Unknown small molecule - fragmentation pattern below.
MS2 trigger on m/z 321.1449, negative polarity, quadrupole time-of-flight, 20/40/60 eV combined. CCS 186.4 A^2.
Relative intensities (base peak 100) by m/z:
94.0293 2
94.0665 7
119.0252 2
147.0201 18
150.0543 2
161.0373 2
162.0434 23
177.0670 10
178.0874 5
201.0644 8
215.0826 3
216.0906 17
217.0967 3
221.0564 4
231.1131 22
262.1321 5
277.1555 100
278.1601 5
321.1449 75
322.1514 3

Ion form [M-H]-; neutral M computed as 321.1449 + 1.0073 = 322.1522.
Within 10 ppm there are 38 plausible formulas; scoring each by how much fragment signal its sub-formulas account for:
C11H23ClN6O3 +0.5 ppm, 78%
C10H23N6O4P +1.0 ppm, 79%
C14H24F2N2O2S -1.5 ppm, 54%
C16H22N2O5 -2.2 ppm, 93%
C9H22N8O3S -4.3 ppm, 61%
Fragments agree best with C16H22N2O5, which has 7 rings plus double bonds and a -2.2 ppm error.
The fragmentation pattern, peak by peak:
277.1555 C15H21N2O3-, loss of carbon dioxide (CO2)
231.1131 C13H15N2O2-, loss of C3H6O3
216.0906 C12H12N2O2-, loss of C4H9O3
162.0434 C8H6N2O2-, loss of C8H15O3
147.0201 C7H3N2O2-, loss of C9H18O3
Structural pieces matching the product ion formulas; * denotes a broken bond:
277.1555 *C1(NC(=O)c2cc(OC)ccn2)CC(OCC)C1(C)C
231.1131 *C1CC(*)(NC(=O)c2cc(OC)ccn2)C1(C)C
Solution: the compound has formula C16H22N2O5 and SMILES c1cc(OC)cc(C(=O)NC2(C(=O)O)CC(OCC)C2(C)C)n1.
